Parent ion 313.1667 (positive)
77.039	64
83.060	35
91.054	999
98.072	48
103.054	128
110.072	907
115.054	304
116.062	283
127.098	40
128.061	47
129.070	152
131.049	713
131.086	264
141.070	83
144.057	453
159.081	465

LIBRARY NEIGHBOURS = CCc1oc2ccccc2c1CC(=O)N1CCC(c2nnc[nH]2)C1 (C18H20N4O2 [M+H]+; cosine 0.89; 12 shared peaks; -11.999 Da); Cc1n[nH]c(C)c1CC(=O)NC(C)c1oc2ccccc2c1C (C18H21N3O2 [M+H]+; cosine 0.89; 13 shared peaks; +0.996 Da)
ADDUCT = [M+H]+
NEUTRAL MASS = 312.1586
FORMULA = C17H20N4O2
FRAGMENTS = 131.049 C9H7O+; 110.072 C5H8N3+; 91.054 C7H7+
DIAGNOSTIC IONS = 77.039 = phenyl
SMILES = CCc1oc2ccccc2c1CC(=O)NCCc1ncn(C)n1
INSTRUMENT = Bruker timsTOF Pro 2
COLLISION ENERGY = 60 eV
CCS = 175.2
